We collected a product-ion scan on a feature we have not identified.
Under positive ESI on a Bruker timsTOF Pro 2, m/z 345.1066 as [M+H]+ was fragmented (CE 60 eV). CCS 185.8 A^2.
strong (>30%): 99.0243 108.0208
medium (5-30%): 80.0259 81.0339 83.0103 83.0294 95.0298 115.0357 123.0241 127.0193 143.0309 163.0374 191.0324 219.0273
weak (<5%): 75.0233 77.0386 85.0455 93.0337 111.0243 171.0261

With [M+H]+ as the ion type, we get M = 345.1066 - 1.0073 = 344.0993.
Formula: C15H15F3N2O4, +2.7 ppm, RDBE 8 (one of 95 candidates at 10 ppm).
MS2 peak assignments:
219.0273 C9H6F3O3+, loss of C6H10N2O
191.0324 C8H6F3O2+, loss of C7H10N2O2
163.0374 C7H6F3O+, loss of C8H10N2O3
143.0309 C7H5F2O+, loss of C8H11FN2O3
108.0208 C6H4O2+, loss of C9H12F3N2O2
93.0337 C6H5O+, loss of C9H11F3N2O3
83.0103 C2H2F3+, loss of C13H14N2O4
81.0339 C5H5O+, loss of C10H11F3N2O3
80.0259 C5H4O+, loss of C10H12F3N2O3
Matched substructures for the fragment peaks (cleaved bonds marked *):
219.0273 *C(=O)c1cc(O)cc(OCC(F)(F)F)c1
191.0324 *c1cc(O)cc(OCC(F)(F)F)c1
108.0208 *Oc1cc(*)cc(O)c1
93.0337 *c1cc(*)cc(O)c1
Output: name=N-(5-ethyl-3-methyl-1,2-oxazol-4-yl)-3-hydroxy-5-(2,2,2-trifluoroethoxy)benzamide; formula=C15H15F3N2O4; smiles=CCc1onc(C)c1NC(=O)c1cc(O)cc(OCC(F)(F)F)c1
